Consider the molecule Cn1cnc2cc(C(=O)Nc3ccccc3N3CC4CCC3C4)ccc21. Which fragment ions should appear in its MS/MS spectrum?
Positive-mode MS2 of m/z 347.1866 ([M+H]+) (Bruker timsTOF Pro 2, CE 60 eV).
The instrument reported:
big peaks (above 30% of base peak): 131.061 159.058
mid-size peaks (5-30%): 116.038 104.050 90.035
small peaks (below 5%): 77.040
CCS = 186.4
